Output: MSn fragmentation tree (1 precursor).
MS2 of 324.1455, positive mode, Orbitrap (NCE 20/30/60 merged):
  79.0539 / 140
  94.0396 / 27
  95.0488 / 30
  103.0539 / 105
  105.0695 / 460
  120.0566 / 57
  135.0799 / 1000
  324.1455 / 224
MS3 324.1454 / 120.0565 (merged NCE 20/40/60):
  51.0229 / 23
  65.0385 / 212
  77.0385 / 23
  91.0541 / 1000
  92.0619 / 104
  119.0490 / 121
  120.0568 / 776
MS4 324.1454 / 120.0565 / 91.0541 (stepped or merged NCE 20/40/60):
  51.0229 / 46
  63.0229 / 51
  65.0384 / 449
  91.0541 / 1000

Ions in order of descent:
C17H18N5O2+, minus C11H12N2O2 gives C6H6N3+
1. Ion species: [M+H]+
2. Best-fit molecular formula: C17H17N5O2
3. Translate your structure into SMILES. COc1ccccc1CCNC(=O)c1ccc(-n2cccn2)nn1
